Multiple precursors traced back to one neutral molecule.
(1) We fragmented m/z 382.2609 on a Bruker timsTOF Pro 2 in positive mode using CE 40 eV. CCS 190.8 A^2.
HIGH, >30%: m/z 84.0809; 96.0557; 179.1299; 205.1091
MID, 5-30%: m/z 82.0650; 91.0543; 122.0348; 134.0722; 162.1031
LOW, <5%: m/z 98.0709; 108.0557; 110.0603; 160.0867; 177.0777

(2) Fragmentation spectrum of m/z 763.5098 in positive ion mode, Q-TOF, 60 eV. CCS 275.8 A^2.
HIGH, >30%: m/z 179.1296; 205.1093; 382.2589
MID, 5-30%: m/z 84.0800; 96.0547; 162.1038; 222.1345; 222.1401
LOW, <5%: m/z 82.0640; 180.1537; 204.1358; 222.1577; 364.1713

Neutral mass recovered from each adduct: 381.2536 from 382.2609 as [M+H]+, 381.2513 from 763.5098 as [2M+H]+.
Formula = C22H31N5O
Fragments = from the [M+H]+ precursor, 205.1091 C10H13N4O+, 179.1299 C9H15N4+, 162.1031 C9H12N3+, 96.0557 C4H6N3+, 84.0809 C5H10N+
Smiles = CCCC(CCc1ccccc1)NC(=O)N1CCC(Nc2cccnn2)CC1
Name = N-(1-phenylhexan-3-yl)-4-[(pyridazin-3-yl)amino]piperidine-1-carboxamide
